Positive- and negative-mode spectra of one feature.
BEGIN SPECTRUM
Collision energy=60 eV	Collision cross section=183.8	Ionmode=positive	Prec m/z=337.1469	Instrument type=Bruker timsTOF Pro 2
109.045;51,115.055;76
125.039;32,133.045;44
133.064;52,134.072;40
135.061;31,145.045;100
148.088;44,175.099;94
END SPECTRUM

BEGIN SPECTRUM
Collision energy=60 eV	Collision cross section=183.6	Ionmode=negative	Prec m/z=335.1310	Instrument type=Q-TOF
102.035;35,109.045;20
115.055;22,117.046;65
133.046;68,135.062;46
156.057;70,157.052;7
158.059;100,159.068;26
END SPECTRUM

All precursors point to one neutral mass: 336.1396 from 337.1469 as [M+H]+; 336.1383 from 335.1310 as [M-H]-.
Formula	C19H17FN4O
Fragments	from the [M-H]- precursor, 159.068 C8H7N4-, 156.057 C9H6N3-, 135.062 C9H8F-, 133.046 C9H6F-, 102.035 C7H4N-
Smiles	Cn1cnnc1-c1ccccc1NC(=O)C1CC1c1cccc(F)c1
Name	2-(3-fluorophenyl)-N-[2-(4-methyl-4H-1,2,4-triazol-3-yl)phenyl]cyclopropane-1-carboxamide
